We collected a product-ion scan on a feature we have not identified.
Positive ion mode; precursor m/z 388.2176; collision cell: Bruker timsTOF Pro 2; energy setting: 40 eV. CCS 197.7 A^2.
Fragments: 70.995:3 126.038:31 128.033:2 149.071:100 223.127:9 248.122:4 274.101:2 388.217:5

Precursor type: [M+H]+
What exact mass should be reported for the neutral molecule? 387.2093
Elemental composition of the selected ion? C20H30N5OS+
Peak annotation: 248.122 C13H18N3S+; 223.127 C12H19N2S+; 149.071 C8H9N2O+; 126.038 C6H8NS+
Formula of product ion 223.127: C12H19N2S+
Fragment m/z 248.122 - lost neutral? C7H12N2O
Predicted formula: C20H29N5OS
Q: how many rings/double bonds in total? 9
Substructures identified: amide; tertiary amine; piperidine; pyrazole; thiazole
Enter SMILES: CCc1nc(CN2CCC(CNC(=O)c3cnn4c3CCCC4)CC2)cs1
